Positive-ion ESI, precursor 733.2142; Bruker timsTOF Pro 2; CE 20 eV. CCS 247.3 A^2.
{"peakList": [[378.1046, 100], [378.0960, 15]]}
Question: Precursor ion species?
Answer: [2M+Na]+
Question: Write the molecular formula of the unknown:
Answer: C19H15F2N3O2
